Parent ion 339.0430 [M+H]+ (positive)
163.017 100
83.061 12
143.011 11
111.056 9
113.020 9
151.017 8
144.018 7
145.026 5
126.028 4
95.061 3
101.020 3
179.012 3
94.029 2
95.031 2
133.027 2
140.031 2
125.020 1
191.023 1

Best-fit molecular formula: C12H10F4N2O3S
Neutral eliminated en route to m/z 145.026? C5H7FN2O3S
Structure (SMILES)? O=S(=O)(NCCc1cnoc1)c1cc(C(F)(F)F)ccc1F
Instrument: Bruker timsTOF Pro 2
Collision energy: 60 eV
CCS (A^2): 171.2
